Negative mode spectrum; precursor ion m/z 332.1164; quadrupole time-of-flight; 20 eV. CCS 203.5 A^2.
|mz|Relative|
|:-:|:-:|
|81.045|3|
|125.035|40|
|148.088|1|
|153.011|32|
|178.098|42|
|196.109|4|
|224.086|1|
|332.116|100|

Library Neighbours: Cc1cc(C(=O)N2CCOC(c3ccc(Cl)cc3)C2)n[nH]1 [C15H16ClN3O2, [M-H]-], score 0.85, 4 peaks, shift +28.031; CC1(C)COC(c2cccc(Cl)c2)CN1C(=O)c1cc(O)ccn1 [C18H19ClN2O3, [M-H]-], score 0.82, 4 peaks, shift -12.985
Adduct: [M-H]-
Formula: C17H20ClN3O2
Smiles: Cc1[nH]cnc1C(=O)N1CC(c2cccc(Cl)c2)OCC1(C)C
Name: 2-(3-chlorophenyl)-5,5-dimethyl-4-(5-methyl-1H-imidazole-4-carbonyl)morpholine
